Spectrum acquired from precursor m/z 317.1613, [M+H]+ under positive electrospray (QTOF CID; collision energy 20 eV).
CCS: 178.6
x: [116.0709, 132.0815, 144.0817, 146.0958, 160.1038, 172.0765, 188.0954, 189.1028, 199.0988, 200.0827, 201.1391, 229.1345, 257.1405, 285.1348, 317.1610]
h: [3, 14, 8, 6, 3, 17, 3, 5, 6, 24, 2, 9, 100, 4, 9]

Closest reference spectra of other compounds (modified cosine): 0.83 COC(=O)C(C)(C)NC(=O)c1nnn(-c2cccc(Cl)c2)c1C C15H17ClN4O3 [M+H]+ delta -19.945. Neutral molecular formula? C16H20N4O3. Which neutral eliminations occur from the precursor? CH4O (methanol) to 285.1348. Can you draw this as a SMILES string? COC(=O)C(C)(C)NC(=O)c1nnn(-c2ccc(C)cc2)c1C.
